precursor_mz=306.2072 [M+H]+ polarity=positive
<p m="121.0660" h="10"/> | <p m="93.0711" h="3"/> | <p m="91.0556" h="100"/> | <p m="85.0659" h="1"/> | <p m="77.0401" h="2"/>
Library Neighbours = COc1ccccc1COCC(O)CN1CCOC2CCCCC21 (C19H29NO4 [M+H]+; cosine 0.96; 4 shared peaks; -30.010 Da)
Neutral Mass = 305.1991
Formula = C18H27NO3
Diagnostic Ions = 91.0556 = benzyl/tropylium
Rdbe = 6
Smiles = COc1ccccc1CC(NC(=O)C1CCCOC1)C(C)C
Name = N-[1-(2-methoxyphenyl)-3-methylbutan-2-yl]oxane-3-carboxamide
Instrument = Bruker timsTOF Pro 2
Collision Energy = 60 eV
Ccs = 169.3
